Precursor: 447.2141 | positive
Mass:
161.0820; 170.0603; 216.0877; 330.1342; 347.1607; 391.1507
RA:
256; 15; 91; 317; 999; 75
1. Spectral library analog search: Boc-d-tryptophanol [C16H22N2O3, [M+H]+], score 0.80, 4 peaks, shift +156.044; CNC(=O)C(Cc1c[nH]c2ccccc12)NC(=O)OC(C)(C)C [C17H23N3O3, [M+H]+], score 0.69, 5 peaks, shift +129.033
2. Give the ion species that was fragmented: [M+H]+
3. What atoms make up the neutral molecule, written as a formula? C24H26N6O3
4. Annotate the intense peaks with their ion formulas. 391.1507 C20H19N6O3+, 347.1607 C19H19N6O+, 330.1342 C19H16N5O+, 216.0877 C10H10N5O+, 161.0820 C8H9N4+
5. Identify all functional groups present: amide; carbamate; benzene ring; indole; pyrimidine
6. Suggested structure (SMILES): c1cccc2[nH]cc(CC(NC(=O)OC(C)(C)C)C(=O)NNc3ncnc4ccccc34)c12
7. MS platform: Orbitrap ID-X
8. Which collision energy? NCE 20%
